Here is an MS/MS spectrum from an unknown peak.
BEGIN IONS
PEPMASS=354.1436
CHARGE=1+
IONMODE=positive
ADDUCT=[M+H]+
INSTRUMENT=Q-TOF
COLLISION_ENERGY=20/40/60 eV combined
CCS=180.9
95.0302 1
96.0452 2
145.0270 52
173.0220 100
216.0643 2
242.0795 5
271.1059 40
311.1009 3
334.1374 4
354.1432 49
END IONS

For [M+H]+ the neutral molecule weighs 354.1436 - 1.0073 = 353.1363.
Formula: C17H18F3N3O2, +3.4 ppm, RDBE 9 (one of 66 candidates at 10 ppm).
Major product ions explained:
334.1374 C17H18F2N3O2+, loss of hydrogen fluoride (FH)
311.1009 C15H14F3N2O2+, loss of C2H5N
271.1059 C13H14F3N2O+, loss of C4H5NO
242.0795 C12H11F3NO+, loss of C5H8N2O
173.0220 C8H4F3O+, loss of C9H15N3O
145.0270 C7H4F3+, loss of C10H15N3O2
Assign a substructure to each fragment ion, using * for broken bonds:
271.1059 *CN1CCN(C(=O)c2ccccc2C(F)(F)F)CC1
242.0795 *CCN(CC*)C(=O)c1ccccc1C(F)(F)F
173.0220 *C(=O)c1ccccc1C(F)(F)F
145.0270 *c1ccccc1C(F)(F)F
Match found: C17H18F3N3O2 / Cc1cc(CN2CCN(C(=O)c3ccccc3C(F)(F)F)CC2)on1
Alternative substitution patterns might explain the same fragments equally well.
